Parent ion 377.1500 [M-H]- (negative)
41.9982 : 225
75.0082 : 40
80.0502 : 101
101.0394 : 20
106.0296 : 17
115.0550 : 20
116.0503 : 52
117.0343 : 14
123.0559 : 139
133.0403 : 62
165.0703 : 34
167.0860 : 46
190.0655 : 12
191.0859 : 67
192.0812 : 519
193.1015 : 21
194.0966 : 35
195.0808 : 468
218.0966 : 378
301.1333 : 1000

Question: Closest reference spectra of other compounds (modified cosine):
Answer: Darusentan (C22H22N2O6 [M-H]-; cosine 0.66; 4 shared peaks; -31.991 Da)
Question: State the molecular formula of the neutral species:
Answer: C22H22N2O4
Question: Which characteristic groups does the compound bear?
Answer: carboxylic acid; methoxy; benzene ring; pyrimidine
Question: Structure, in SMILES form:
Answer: COC(c1ccccc1)(c1ccccc1)C(Oc1nc(C)cc(C)n1)C(=O)O
Question: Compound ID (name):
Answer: Ambrisentan
Question: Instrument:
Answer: Orbitrap ID-X, MSn scans merged into one pseudo-MS2
Question: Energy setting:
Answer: NCE 15/20/40/60 merged
